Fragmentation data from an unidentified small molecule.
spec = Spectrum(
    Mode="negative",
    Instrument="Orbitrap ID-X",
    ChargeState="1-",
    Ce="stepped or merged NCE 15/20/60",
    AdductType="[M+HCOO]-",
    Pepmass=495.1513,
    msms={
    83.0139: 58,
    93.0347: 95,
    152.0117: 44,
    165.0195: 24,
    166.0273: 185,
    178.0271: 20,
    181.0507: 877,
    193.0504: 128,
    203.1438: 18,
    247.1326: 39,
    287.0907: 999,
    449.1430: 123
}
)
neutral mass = 450.1526
precursor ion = C23H27O12-
fragments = 449.1430 C22H25O10-, 193.0504 C10H9O4-, 181.0507 C9H9O4-, 166.0273 C8H6O4-, 152.0117 C7H4O4-, 93.0347 C6H5O-, 83.0139 C4H3O2-
formula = C22H26O10
class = Flavonoids / Flavonoid glycosides
np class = Shikimates and Phenylpropanoids / Flavonoids / Chalcones
smiles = COc1ccc(CCC(=O)c2c(O)cc(O)cc2OC2OC(CO)C(O)C(O)C2O)cc1
